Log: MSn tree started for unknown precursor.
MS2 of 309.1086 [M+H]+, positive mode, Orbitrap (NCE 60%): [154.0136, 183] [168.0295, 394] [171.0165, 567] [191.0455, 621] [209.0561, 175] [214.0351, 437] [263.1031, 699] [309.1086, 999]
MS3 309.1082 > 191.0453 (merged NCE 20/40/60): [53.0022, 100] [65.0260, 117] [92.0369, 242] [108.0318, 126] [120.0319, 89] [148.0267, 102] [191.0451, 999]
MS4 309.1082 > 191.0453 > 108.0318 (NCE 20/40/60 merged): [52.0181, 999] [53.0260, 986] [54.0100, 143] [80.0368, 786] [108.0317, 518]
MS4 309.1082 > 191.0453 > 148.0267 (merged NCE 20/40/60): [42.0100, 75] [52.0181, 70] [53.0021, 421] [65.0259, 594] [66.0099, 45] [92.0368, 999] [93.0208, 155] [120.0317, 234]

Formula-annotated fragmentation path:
C14H17N2O6+ -(C5H10O3)-> C9H7N2O3+ -(C2H3O)-> C7H4N2O2+
Molecular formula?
C14H16N2O6
Canonical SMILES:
C12Cn3cc(C(=O)O)c(=O)c(OC)c3C(=O)N1C(C)CCO2
